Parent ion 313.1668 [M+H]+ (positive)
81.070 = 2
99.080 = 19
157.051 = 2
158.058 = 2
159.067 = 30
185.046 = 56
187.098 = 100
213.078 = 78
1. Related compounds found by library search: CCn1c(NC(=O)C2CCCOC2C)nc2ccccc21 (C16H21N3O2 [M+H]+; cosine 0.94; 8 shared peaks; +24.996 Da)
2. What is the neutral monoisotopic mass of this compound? 312.1586
3. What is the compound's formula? C17H20N4O2
4. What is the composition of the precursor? C17H21N4O2+
5. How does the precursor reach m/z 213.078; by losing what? C6H12O
6. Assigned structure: CCn1c(NC(=O)C2CCCOC2C)nc2cc(C#N)ccc21
7. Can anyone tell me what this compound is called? N-(5-cyano-1-ethyl-1H-1,3-benzodiazol-2-yl)-2-methyloxane-3-carboxamide
8. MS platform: Bruker timsTOF Pro 2
9. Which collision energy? 40 eV
10. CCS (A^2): 177.2
